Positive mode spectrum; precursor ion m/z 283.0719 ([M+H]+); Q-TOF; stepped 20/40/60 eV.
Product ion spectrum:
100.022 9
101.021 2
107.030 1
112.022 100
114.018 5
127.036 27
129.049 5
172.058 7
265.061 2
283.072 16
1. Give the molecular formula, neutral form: C13H12F2N2OS
2. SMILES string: c1(CCNC(=O)Cc2c(F)cccc2F)nccs1
